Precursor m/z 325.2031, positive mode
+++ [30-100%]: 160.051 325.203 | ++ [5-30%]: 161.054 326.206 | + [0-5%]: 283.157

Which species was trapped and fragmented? [M+H]+. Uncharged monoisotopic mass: 324.1950. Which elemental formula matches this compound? C19H24N4O. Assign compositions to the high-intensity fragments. 160.051 C8H6N3O+. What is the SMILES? Cc1ccn2ncc(C(=O)N(CC3CC4C=CC3C4)C(C)C)c2n1. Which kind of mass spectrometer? Bruker timsTOF Pro 2. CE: 20 eV. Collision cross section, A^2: 180.3.
